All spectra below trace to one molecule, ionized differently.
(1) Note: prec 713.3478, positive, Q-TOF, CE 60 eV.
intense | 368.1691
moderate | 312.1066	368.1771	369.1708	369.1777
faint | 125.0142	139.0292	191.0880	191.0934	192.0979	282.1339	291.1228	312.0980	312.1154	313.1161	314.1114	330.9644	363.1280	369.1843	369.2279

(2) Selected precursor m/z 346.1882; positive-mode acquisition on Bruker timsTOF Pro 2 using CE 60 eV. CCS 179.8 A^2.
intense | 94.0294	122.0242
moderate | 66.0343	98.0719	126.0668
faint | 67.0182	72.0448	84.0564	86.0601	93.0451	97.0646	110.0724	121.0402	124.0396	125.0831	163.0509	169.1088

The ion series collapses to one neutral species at 345.1793 from 713.3478 as [2M+Na]+, 345.1809 from 346.1882 as [M+H]+.
Formula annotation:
C17H23N5O3
Exercise: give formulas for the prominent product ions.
from the [2M+Na]+ precursor, 368.1691 C17H23N5NaO3+; 312.1066 C13H15N5NaO3+
What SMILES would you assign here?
Cc1n[nH]c(C2CN(C(=O)c3cccnc3OCC(C)C)CCO2)n1
